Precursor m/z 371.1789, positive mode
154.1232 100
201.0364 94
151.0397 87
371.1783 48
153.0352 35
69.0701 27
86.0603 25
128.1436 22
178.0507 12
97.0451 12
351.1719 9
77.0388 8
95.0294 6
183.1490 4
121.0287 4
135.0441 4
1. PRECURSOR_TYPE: [M+H]+
2. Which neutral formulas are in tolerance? C21H26N2O2S (+0.3 ppm), C19H20F2N6 (-0.3 ppm), C18H24F2N2O4 (+3.3 ppm), C22H27O3P (+5.0 ppm), C12H23N10O2P (-7.2 ppm); 74 CHNOPSFCl formulas within 10 ppm
3. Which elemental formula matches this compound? C18H24F2N2O4
4. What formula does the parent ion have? C18H25F2N2O4+
5. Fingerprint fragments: 135.0441 = methylenedioxybenzyl or methoxybenzoyl, 77.0388 = phenyl
6. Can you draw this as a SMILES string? C1(CN(C(=O)NCc2cc3c(cc2OC(F)F)OCO3)C(C)C)CCC1
7. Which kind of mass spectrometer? Bruker timsTOF Pro 2
8. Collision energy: 20/40/60 eV combined
9. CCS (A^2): 184.7
